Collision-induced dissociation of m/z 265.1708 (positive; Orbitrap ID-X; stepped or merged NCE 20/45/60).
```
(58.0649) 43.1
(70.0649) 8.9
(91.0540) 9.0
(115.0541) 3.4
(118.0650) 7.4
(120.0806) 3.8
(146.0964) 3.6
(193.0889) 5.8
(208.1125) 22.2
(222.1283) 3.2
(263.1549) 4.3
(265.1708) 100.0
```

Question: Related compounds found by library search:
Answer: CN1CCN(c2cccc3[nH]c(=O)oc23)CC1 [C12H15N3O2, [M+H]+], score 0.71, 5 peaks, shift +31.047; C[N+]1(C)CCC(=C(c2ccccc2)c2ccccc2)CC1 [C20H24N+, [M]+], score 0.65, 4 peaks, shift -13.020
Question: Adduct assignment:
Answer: [M+H]+
Question: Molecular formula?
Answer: C18H20N2
Question: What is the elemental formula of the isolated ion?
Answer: C18H21N2+
Question: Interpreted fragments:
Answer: 208.1125 C15H14N+; 91.0540 C7H7+; 58.0649 C3H8N+
Question: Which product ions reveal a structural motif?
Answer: 91.0540 = benzyl/tropylium
Question: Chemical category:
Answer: Dibenzazepines
Question: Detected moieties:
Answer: tertiary amine; aniline nitrogen; benzene ring; piperazine
Question: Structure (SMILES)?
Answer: CN1CCN2c3ccccc3Cc3ccccc3C2C1
Question: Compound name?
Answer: mianserin
